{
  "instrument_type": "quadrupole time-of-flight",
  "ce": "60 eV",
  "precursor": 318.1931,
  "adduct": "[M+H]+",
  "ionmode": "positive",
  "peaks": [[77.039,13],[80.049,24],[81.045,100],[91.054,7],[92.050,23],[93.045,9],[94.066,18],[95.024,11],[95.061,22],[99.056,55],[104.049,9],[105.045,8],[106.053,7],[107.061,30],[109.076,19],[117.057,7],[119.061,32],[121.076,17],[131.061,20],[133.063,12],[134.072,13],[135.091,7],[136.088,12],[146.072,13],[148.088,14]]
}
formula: C16H23N5O2
smiles: CCc1nnc(CNC2CCOC2c2ccnn2CC2CC2)o1
name: (2S,3S)-2-[1-(cyclopropylmethyl)-1H-pyrazol-5-yl]-N-[(5-ethyl-1,3,4-oxadiazol-2-yl)methyl]oxolan-3-amine
